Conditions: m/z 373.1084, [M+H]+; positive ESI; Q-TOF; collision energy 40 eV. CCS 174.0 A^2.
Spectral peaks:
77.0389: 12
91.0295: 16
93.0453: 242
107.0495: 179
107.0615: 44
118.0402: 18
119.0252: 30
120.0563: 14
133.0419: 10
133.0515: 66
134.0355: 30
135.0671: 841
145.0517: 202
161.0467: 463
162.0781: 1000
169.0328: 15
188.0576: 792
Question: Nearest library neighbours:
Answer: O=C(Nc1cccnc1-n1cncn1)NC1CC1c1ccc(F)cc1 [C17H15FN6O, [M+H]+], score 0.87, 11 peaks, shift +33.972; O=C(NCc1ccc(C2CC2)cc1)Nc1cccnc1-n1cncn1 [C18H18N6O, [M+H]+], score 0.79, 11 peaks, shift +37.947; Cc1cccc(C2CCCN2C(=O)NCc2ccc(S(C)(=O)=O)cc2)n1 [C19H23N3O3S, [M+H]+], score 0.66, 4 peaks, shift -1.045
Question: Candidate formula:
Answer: C16H16N6O3S
Question: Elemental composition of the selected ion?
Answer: C16H17N6O3S+
Question: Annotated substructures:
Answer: sulfone, urea, benzene ring, pyridine
Question: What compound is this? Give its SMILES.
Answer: n1(-c2ncccc2NC(=O)NCc2ccc(S(C)(=O)=O)cc2)cncn1
